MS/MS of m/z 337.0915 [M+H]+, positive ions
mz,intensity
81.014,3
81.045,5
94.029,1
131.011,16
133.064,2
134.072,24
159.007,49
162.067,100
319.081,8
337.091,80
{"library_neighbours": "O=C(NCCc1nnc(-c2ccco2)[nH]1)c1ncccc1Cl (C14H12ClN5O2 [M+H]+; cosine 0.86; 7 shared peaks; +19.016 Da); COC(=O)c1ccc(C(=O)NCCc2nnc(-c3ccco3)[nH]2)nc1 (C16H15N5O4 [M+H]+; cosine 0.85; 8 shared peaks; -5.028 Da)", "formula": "C15H11F3N4O2", "smiles": "O=C(NCCc1nnc(-c2ccco2)[nH]1)c1c(F)ccc(F)c1F", "instrument": "Bruker timsTOF Pro 2", "collision_energy": "stepped 20/40/60 eV", "ccs": "170.9"}
